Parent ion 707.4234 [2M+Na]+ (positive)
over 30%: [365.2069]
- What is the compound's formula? C18H26N6O
- Give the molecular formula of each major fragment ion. 365.2069 C18H26N6NaO+
- Degrees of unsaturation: 9
- Instrument: Bruker timsTOF Pro 2
- Collision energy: 40 eV
- Collision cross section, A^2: 268.4
